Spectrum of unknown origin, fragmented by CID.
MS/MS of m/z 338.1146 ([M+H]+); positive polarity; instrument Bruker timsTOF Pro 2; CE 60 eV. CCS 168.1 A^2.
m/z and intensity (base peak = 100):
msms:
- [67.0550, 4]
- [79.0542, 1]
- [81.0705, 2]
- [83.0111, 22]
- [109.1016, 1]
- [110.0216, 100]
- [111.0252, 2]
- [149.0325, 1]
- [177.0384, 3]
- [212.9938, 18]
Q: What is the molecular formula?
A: C13H18F3N3O2S
Q: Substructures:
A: sulfonamide, pyrazole, trifluoromethyl
Q: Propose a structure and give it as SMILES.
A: O=S(=O)(NCCC1=CCCCC1)c1cnn(CC(F)(F)F)c1
